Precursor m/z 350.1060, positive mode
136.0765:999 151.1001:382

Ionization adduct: [M+H]+
Give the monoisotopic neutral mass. 349.0984
Determine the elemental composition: C17H19NO5S
Q: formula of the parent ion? C17H20NO5S+
Candidate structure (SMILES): CCN(c1cccc(OC)c1)S(=O)(=O)c1ccc(CC(=O)O)cc1
MS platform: Bruker timsTOF Pro 2
Collision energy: 40 eV
CCS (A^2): 173.1
